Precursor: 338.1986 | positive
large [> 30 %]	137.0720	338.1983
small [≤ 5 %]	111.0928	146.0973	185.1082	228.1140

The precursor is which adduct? [M+H]+
Determine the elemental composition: C19H23N5O
Which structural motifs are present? amide, benzene ring, pyrazole
Structure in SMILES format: CCc1c(NC(=O)c2c(C)nn(C)c2C)cnn1-c1cccc(C)c1
Which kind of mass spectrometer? Bruker timsTOF Pro 2
Energy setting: 20/40/60 eV combined
Collision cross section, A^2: 189.6
